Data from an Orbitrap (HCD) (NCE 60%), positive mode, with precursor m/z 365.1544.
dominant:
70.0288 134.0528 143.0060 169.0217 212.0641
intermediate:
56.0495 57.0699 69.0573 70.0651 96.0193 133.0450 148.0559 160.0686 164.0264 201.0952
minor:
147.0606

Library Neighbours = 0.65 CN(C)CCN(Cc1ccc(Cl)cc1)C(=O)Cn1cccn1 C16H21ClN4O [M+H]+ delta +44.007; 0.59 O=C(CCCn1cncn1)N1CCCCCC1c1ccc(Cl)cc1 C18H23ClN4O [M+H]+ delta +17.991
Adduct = [M+H]+
Formula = C18H22ClFN4O
Diagnostic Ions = 70.0651 = pyrrolinium (proline/pyrrolidine immonium); 57.0699 = butyl cation
Rdbe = 9
Smiles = CC(C)(C)n1cc(C(=O)N2CCCC2Cc2c(F)cccc2Cl)nn1
